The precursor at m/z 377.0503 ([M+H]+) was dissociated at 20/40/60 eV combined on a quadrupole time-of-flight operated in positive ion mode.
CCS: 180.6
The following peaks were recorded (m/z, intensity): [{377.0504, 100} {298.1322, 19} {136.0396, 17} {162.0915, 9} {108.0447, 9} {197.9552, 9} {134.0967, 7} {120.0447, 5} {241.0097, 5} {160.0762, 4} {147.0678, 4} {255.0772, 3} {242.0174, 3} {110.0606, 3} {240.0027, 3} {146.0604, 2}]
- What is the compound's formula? C17H17BrN2O3
- Inferred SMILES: CC1(C)CN(C(=O)c2cc(C3CC3)no2)c2ccc(Br)cc2O1
